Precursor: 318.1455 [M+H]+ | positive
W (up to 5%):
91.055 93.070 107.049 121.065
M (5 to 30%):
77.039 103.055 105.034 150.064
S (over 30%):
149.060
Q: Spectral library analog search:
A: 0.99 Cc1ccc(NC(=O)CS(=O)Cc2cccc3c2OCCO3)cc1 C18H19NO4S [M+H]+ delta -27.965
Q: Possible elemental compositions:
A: C16H25ClFNS (+0.6 ppm), C8H21ClFN7O3 (+1.2 ppm), C16H19N3O4 (+2.1 ppm), C14H24FN3S2 (-4.2 ppm); 41 CHNOPSFCl formulas within 10 ppm
Q: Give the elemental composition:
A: C16H19N3O4
Q: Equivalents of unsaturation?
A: 9
Q: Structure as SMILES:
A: CCN(Cc1cccc2c1OCCO2)C(=O)Nc1cc(C)on1
Q: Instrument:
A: Bruker timsTOF Pro 2
Q: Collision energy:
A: 40 eV
Q: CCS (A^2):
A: 170.2
